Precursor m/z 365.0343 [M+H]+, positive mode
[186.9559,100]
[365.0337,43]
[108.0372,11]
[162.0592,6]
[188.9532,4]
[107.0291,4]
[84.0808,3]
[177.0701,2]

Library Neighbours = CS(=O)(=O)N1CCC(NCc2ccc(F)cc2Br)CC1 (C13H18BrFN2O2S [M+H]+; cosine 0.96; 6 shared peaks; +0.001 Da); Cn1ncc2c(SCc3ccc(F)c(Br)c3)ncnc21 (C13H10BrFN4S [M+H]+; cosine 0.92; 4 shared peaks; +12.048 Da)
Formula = C13H18BrFN2O2S
Precursor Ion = C13H19BrFN2O2S+
Name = N-[(3-bromo-4-fluorophenyl)methyl]-1-methanesulfonylpiperidin-4-amine
Smiles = CS(=O)(=O)N1CCC(NCc2ccc(F)c(Br)c2)CC1
Instrument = Bruker timsTOF Pro 2
Collision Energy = stepped 20/40/60 eV
Ccs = 173.1
